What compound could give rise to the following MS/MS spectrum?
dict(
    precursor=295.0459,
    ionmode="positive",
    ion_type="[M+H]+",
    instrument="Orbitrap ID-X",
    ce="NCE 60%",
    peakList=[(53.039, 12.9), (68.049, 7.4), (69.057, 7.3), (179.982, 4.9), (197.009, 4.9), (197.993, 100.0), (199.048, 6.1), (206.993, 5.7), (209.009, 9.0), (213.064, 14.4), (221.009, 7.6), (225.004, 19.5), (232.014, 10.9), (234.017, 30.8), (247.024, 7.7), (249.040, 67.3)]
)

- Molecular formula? C11H10ClF3N2O2
- Give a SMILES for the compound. N1(c2ncc(C(F)(F)F)cc2Cl)CCCC1C(=O)O
